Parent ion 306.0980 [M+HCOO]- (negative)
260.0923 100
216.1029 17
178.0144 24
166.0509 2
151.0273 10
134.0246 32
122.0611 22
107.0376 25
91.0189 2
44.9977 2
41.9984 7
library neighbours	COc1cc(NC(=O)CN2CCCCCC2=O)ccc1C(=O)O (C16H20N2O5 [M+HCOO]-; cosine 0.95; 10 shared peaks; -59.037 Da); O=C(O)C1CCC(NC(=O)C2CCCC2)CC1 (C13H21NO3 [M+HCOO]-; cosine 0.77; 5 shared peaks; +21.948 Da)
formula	C14H15NO4
fragments	260.0923 C14H14NO4-; 134.0246 C7H4NO2-; 107.0376 C6H5NO-
neutral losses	CH2O2 (formic acid from the adduct) to 260.0923
diagnostic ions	41.9984 = cyanate
smiles	COc1cc(NC(=O)C2CC=CC2)ccc1C(=O)O
name	4-(cyclopent-3-ene-1-amido)-2-methoxybenzoic acid
instrument	Orbitrap ID-X, MSn scans merged into one pseudo-MS2
collision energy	stepped or merged NCE 15/20/40/60
